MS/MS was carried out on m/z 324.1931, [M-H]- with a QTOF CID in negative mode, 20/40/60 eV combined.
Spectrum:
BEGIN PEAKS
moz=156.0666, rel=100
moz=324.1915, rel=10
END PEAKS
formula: C16H27N3O4
fragments: 156.0666 C7H10NO3-
smiles: CC1(C)CCN(CCNC(=O)N2CC3COCC3(C(=O)O)C2)C1
